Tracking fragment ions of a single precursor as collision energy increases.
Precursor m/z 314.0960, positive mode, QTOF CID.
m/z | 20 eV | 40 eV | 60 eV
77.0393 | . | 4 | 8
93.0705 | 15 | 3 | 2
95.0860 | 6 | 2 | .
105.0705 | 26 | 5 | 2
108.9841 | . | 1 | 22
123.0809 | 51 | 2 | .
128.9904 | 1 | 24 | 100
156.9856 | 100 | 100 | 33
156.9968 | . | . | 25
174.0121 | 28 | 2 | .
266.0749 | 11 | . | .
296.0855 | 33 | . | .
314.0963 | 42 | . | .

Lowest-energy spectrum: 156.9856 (C7H3ClFO+) on top. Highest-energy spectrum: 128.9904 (C6H3ClF+) on top.
Precursor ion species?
[M+H]+
Dominant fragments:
296.0855 C15H16ClFNO2+; 266.0749 C14H14ClFNO+; 174.0121 C7H6ClFNO+; 156.9856 C7H3ClFO+; 128.9904 C6H3ClF+; 123.0809 C8H11O+; 108.9841 C6H2Cl+
Give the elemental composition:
C15H17ClFNO3
Which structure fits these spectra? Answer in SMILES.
O=C(NC1CC(O)C12CCOCC2)c1ccc(Cl)c(F)c1
